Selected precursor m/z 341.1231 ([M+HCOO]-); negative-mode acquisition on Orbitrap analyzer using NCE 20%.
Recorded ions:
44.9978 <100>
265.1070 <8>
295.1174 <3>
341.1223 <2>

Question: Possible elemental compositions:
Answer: C10H21ClN4O4 (-0.8 ppm), C8H17FN6O5 (+1.5 ppm), C15H20O6 (-3.7 ppm), C11H22ClFN4S (+3.8 ppm); 14 CHNOPSFCl formulas within 5 ppm
Question: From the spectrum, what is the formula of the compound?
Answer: C15H20O6
Question: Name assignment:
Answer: Deoxynivalenol
Question: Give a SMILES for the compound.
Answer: CC1=CC2OC3C(O)CC(C)(C34CO4)C2(CO)C(O)C1=O
Question: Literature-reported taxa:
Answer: Gibberella zeae, Fusarium culmorum, Fusarium roseum
